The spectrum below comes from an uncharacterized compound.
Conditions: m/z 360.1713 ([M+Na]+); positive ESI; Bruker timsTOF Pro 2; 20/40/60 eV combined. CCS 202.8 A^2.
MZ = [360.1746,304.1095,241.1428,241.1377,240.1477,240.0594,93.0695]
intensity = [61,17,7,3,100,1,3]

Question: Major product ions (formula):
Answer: 304.1095 C13H19N3NaO2S+; 240.1477 C13H19N3Na+
Question: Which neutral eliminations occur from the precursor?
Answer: C4H8 (butene) to 304.1095
Question: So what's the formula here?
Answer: C17H27N3O2S
Question: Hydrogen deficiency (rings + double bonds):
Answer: 6
Question: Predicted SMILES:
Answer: C=CCN1CCC(Nc2ccc(S(=O)(=O)C(C)(C)C)nc2)CC1
